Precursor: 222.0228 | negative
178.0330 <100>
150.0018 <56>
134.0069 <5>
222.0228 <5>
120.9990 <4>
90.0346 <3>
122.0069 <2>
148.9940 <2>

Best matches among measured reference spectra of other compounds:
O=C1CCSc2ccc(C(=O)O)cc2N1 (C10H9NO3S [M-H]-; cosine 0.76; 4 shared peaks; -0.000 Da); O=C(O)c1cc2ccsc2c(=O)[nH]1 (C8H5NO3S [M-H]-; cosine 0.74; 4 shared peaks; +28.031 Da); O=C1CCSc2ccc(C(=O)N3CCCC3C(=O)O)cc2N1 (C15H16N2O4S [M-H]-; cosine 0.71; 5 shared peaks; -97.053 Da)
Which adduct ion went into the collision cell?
[M-H]-
Formulas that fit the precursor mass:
C10H9NO3S (-1.1 ppm), C5H10ClN5OS (+2.8 ppm), C7H7F2NO5 (+3.8 ppm); 6 CHNOPSFCl formulas within 5 ppm
Neutral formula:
C10H9NO3S
What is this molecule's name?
4-Ethoxythieno[2,3-b]pyridine-2-carboxylic acid
Annotated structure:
CCOc1ccnc2sc(C(=O)O)cc12
Instrument:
Orbitrap ID-X
Collision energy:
merged NCE 15/20/60
